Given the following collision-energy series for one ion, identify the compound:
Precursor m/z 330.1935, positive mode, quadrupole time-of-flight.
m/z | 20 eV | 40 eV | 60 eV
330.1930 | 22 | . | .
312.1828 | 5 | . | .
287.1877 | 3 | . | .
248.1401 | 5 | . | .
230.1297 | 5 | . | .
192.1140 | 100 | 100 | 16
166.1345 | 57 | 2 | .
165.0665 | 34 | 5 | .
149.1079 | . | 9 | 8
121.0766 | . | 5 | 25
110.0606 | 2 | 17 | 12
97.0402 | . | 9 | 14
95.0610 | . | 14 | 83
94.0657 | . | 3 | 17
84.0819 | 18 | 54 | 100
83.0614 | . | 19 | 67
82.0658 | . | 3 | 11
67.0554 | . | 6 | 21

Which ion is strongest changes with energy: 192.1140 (C10H14N3O+) at the low end, 84.0819 (C5H10N+) at the high end.
ADDUCT: [M+H]+
FRAGMENTS: 192.1140 C10H14N3O+, 166.1345 C9H16N3+, 165.0665 C8H9N2O2+, 121.0766 C7H9N2+, 110.0606 C6H8NO+, 97.0402 C4H5N2O+, 95.0610 C5H7N2+, 94.0657 C6H8N+
FORMULA: C17H23N5O2
SMILES: Cc1cnn(C2CCCN(C(=O)Nc3c(C)noc3C3CC3)C2)c1
